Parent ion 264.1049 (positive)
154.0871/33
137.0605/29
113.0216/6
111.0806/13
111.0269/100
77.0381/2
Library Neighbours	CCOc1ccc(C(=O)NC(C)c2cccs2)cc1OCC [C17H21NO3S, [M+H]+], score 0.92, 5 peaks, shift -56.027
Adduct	[M+H]+
Neutral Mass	263.0980
Candidate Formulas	C14H17NO2S (-1.4 ppm), C9H18ClN5S (+1.8 ppm), C11H19Cl2N3 (+7.7 ppm), C12H16F3NS (+7.9 ppm); 16 CHNOPSFCl formulas within 10 ppm
Formula	C14H17NO2S
Smiles	Cc1oc(C)c(C(=O)NC(C)c2cccs2)c1C
Instrument	Bruker timsTOF Pro 2
Collision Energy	20 eV
Ccs	157.9
